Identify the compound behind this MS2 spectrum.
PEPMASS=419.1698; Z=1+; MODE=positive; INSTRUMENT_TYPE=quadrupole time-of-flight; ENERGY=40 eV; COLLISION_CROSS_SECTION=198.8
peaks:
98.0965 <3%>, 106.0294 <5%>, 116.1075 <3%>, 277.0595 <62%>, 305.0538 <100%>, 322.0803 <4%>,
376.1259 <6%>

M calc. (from [M+H]+): 419.1698 - 1.0073 = 418.1625 Da
Of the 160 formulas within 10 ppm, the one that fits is C21H21F3N4O2 (+2.1 ppm, RDBE 12).
Can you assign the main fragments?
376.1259 C19H17F3N3O2+, loss of C2H5N
322.0803 C15H11F3N3O2+, loss of C6H11N
305.0538 C15H8F3N2O2+, loss of C6H14N2
277.0595 C14H8F3N2O+, loss of C7H14N2O
Our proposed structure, Cc1noc2nc(-c3cccc(C(F)(F)F)c3)cc(C(=O)N3CC(CN(C)C)C3)c12, matches the formula C21H21F3N4O2.
